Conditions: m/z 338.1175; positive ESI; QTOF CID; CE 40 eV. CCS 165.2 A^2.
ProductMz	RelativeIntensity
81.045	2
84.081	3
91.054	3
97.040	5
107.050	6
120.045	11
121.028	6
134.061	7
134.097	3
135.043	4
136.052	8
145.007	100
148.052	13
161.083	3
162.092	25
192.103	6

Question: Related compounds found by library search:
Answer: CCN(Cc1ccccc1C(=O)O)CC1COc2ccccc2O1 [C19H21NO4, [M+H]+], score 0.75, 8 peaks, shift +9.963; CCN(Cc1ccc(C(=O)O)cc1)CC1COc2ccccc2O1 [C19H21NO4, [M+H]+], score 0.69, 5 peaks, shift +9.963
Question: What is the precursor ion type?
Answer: [M+H]+
Question: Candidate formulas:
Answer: C10H22F2NO7P (+0.1 ppm), C15H19N3O4S (+1.8 ppm), C15H20ClN5S (-7.6 ppm), C15H16FN3O5 (+8.4 ppm), C11H23Cl2F2N3O2 (-9.8 ppm); 68 CHNOPSFCl formulas within 10 ppm
Question: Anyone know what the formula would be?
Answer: C15H19N3O4S
Question: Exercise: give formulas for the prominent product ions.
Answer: 162.092 C10H12NO+, 145.007 C4H5N2O2S+, 134.061 C8H8NO+
Question: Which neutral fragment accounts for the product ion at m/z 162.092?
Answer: C5H8N2O3S
Question: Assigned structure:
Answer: CCN(CC1COc2ccccc2O1)S(=O)(=O)c1cnn(C)c1
